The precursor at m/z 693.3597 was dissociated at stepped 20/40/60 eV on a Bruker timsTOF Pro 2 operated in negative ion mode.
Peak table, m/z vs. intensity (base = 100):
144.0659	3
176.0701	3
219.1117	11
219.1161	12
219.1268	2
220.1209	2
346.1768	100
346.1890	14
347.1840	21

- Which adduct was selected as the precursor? [2M-H]-
- Neutral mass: 347.1845
- Formula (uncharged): C18H25N3O4
- Major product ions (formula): 346.1768 C18H24N3O4-, 176.0701 C10H10NO2-
- Molecule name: 1-[4-(2-hydroxy-4-methylbenzoyl)piperazin-1-yl]-2-(morpholin-4-yl)ethan-1-one
- Elucidated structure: O1CCN(CC(=O)N2CCN(C(=O)c3ccc(C)cc3O)CC2)CC1
